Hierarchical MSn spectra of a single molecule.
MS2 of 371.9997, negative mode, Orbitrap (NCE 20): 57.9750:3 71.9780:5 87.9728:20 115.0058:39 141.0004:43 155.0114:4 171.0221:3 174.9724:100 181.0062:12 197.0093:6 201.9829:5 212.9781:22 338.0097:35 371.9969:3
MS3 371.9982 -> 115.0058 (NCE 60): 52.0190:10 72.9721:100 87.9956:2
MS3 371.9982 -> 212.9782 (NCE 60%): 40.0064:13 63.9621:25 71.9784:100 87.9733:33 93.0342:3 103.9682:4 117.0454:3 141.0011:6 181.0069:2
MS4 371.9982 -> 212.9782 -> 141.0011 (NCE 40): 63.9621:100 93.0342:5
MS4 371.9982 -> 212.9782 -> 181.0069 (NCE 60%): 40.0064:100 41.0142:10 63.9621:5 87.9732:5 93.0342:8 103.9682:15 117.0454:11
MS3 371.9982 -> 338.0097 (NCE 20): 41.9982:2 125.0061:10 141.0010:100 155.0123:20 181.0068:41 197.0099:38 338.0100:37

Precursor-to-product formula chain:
C12H11ClN5O3S2- -(H2S)-> C12H9ClN5O3S-
- Identify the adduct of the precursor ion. [M-H]-
- Suggest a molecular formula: C12H12ClN5O3S2
- What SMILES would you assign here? Cn1ncc(Cl)c1C(=O)NC(=S)NNS(=O)(=O)c1ccccc1
